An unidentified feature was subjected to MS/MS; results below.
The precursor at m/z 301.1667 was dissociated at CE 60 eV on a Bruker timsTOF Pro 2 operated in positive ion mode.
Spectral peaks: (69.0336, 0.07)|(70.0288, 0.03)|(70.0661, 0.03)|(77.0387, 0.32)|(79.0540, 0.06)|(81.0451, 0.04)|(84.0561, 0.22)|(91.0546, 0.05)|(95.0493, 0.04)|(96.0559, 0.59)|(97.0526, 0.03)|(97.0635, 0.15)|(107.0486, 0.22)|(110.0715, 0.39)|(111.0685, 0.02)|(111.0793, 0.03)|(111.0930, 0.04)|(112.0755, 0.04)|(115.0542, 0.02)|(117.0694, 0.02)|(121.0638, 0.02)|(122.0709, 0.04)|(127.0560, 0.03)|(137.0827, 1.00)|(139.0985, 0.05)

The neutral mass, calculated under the [M+H]+ assumption, is 301.1667 - 1.0073 = 300.1594 Da.
Of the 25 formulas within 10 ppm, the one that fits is C16H20N4O2 (+2.7 ppm, RDBE 9).
Fragment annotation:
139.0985 C6H11N4+, loss of C10H10O2
137.0827 C6H9N4+, loss of C10H12O2
110.0715 C5H8N3+, loss of C11H13NO2
107.0486 C7H7O+, loss of C9H14N4O
96.0559 C4H6N3+, loss of C12H15NO2
84.0561 C3H6N3+, loss of C13H15NO2
79.0540 C6H7+, loss of C10H14N4O2
77.0387 C6H5+, loss of C10H16N4O2; phenyl
69.0336 C4H5O+, loss of C12H16N4O
Suggested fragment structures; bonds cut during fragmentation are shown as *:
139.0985 *N1CCn2c(C)nnc2C1
137.0827 *N1CCn2c(C)nnc2C1
107.0486 *COc1ccccc1
84.0561 *c1nnc(C)n1*
Everything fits Cc1nnc2n1CCN(C(=O)CCCOc1ccccc1)C2, a C16H20N4O2 molecule.
